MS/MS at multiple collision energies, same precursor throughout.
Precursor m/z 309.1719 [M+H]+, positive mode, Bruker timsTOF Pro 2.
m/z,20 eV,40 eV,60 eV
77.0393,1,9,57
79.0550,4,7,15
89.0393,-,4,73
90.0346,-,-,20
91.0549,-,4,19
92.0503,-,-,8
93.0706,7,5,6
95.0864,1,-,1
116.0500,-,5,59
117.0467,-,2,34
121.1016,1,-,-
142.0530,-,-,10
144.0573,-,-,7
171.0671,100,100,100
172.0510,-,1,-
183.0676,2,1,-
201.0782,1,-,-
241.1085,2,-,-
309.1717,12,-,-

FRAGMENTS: 171.0671 C9H7N4+, 91.0549 C7H7+, 79.0550 C6H7+, 77.0393 C6H5+
FORMULA: C18H20N4O
SMILES: c1(C#N)nnc2ccccc2c1NC(C1CC1)C(CO)C1CC1
